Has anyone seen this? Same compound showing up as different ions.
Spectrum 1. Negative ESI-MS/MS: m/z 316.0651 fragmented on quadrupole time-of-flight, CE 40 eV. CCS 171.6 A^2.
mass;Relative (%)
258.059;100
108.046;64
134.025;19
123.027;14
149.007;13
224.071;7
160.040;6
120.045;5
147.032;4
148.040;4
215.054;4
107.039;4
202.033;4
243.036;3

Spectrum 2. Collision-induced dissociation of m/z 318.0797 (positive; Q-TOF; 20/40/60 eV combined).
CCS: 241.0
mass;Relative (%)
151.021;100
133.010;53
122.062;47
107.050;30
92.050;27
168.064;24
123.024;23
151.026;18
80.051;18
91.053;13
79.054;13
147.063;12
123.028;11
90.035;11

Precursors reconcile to 317.0724 from 316.0651 as [M-H]-, 317.0724 from 318.0797 as [M+H]+.
Top-ranked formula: C16H15NO4S. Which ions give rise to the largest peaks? from the [M-H]- precursor, 258.059 C14H12NO2S-; 149.007 C8H5OS-; 134.025 C7H4NO2-; 123.027 C7H7S-; 108.046 C6H6NO-. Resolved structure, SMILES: O=C(O)COc1cccc(NC(=O)C2CC2c2ccsc2)c1.
